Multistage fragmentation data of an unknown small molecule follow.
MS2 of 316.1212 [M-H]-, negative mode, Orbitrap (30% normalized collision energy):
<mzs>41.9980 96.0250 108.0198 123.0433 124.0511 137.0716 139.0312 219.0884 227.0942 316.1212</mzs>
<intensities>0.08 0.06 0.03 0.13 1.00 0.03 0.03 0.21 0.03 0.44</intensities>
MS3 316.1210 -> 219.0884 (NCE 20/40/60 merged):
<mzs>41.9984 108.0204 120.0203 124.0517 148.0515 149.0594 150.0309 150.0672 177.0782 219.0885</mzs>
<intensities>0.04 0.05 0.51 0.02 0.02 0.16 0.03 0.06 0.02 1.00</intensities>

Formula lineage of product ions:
C15H15FN5O2- -(C5H4FN)-> C10H11N4O2-
- What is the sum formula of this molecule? C15H16FN5O2
- Identify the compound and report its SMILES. CC(=O)Nc1cnn(C2CCN(C(=O)c3ccncc3F)C2)c1
